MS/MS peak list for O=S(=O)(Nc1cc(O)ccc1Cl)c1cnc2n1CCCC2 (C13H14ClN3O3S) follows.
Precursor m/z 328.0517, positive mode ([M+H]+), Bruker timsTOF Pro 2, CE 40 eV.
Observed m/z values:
+++ above 30% of base peak: 122.0845 [C7H10N2+] | ++ 5-30%: 82.0660 [C5H8N+] 143.0139 | + below 5%: 121.0766 [C7H9N2+] 137.0716 185.0388 [C7H9N2O2S+] 187.0544 [C7H11N2O2S+] 328.0518 [C13H15ClN3O3S+]
